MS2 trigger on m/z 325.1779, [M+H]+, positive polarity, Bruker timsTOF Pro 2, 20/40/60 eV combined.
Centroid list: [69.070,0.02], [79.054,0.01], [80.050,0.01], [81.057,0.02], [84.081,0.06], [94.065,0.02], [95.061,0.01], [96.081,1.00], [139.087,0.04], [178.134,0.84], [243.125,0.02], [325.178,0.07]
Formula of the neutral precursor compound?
C17H20N6O
Canonical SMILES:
Cc1cnn(CC2CCCN2Cc2nc(-c3ccccn3)no2)c1
